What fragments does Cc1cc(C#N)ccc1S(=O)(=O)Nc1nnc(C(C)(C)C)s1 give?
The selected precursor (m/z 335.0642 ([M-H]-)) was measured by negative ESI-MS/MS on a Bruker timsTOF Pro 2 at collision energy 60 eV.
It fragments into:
strong (>30%): 156.057 132.046 220.019 116.051 [C8H6N-] 162.003 [C8H4NOS-] 103.968
medium (5-30%): 134.007 [C7H4NS-] 131.038
Ion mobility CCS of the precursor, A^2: 177.3
